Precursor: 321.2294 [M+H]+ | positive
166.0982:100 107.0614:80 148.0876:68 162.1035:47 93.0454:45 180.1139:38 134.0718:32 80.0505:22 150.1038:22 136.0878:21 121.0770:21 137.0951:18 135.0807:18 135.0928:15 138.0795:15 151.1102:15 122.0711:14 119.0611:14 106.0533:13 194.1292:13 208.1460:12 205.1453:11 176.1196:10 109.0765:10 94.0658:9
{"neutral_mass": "320.2212", "candidate_formulas": "C17H28N4O2 (+2.8 ppm), C16H33ClN2O2 (-2.9 ppm), C10H25FN10O (+7.6 ppm), C14H32N4O2S (-7.7 ppm), C12H26F2N8 (-8.5 ppm); 12 CHNOPSFCl formulas within 10 ppm", "formula": "C17H28N4O2", "fragments": "180.1139 C9H14N3O+; 166.0982 C8H12N3O+; 162.1035 C9H12N3+; 148.0876 C8H10N3+; 134.0718 C7H8N3+; 107.0614 C6H7N2+; 93.0454 C5H5N2+; 80.0505 C5H6N+", "smiles": "COCc1nc(C)cc(N2CCCN(C(=O)C(C)(C)C)CC2)n1", "instrument": "Bruker timsTOF Pro 2", "collision_energy": "60 eV", "ccs": "177.4"}
